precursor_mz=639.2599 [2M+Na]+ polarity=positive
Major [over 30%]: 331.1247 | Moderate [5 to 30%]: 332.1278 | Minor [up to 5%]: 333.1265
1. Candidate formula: C13H19F3N2O3
2. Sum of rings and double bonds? 4
3. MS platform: Bruker timsTOF Pro 2
4. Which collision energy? 20 eV
5. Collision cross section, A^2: 233.4
